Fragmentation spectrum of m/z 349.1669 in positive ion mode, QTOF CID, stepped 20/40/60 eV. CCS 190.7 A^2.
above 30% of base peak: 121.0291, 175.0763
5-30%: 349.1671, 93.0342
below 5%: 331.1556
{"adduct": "[M+H]+", "formula": "C20H20N4O2", "smiles": "Cn1cnnc1-c1ccccc1NC(=O)c1ccc(OCC2CC2)cc1"}
